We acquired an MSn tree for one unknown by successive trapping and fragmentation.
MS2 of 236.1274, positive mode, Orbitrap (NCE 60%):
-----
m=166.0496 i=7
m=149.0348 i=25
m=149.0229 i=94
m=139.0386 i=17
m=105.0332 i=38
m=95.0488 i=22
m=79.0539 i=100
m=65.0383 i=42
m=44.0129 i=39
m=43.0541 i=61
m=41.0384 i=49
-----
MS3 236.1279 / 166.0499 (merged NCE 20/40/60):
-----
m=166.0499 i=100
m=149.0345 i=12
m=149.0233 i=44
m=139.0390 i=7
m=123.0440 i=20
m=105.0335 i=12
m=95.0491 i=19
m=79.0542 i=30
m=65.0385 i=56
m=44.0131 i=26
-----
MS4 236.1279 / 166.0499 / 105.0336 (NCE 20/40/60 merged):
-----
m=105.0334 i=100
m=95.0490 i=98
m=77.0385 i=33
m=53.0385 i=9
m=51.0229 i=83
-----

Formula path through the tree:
C13H18NO3+, minus C5H10 gives C8H8NO3+, minus CH3NO2 gives C7H5O+
1. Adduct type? [M+H]+
2. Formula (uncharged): C13H17NO3
3. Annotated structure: CC(C)(C)CNC(=O)c1ccc(C(=O)O)cc1
